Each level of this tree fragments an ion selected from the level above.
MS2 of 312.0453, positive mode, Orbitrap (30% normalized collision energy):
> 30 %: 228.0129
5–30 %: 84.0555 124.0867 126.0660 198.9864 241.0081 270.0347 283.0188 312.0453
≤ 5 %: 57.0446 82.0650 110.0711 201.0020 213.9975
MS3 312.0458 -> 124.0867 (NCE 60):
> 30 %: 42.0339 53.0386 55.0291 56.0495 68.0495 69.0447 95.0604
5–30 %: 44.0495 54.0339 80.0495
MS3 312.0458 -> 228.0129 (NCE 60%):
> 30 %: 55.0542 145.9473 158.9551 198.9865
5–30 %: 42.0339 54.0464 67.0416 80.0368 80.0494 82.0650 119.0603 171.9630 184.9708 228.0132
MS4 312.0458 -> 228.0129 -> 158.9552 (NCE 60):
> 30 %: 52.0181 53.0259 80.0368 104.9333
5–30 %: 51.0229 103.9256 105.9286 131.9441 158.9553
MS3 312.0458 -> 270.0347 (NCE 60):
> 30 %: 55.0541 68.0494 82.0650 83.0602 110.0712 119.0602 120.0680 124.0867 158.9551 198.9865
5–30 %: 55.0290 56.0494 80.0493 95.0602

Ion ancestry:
C11H15BrN5O+ -(C5H5BrN2O)-> C6H10N3+
C11H15BrN5O+ -(C3H4N2O)-> C8H11BrN3+ -(C4H7N)-> C4H4BrN2+
C11H15BrN5O+ -(C2H2O)-> C9H13BrN5+
- What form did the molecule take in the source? [M+H]+
- Which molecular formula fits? C11H14BrN5O
- Suggested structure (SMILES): Cc1nc(CN2CC(Cn3cc(Br)cn3)C2)no1
- Annotated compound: 3-({3-[(4-bromo-1H-pyrazol-1-yl)methyl]azetidin-1-yl}methyl)-5-methyl-1,2,4-oxadiazole
